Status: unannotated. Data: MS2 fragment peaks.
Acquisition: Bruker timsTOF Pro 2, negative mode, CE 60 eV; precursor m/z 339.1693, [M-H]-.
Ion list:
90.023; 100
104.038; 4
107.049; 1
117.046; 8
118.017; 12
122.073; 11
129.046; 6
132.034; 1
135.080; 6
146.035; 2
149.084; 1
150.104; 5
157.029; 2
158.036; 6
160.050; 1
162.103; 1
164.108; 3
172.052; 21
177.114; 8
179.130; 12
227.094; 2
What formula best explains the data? C16H20N8O
SMILES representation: c1(C(=O)N2CCC(c3n[nH]c(CC)n3)CC2)cnc2c(c1)nnn2C
